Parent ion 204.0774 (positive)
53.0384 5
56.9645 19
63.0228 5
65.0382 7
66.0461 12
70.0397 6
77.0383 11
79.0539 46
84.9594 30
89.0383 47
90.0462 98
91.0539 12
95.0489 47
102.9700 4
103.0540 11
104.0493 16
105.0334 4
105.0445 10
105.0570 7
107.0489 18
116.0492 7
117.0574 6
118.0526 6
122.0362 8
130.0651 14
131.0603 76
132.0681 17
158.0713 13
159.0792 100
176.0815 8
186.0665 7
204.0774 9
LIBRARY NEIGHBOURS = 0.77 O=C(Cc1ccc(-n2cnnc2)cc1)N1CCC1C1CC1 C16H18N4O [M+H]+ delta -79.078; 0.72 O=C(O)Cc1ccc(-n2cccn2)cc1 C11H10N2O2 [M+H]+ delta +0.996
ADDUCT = [M+H]+
FORMULA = C10H9N3O2
PRECURSOR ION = C10H10N3O2+
GROUPS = carboxylic acid; benzene ring
SMILES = O=C(O)Cc1ccc(-n2cnnc2)cc1
INSTRUMENT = Orbitrap ID-X
COLLISION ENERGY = NCE 60%
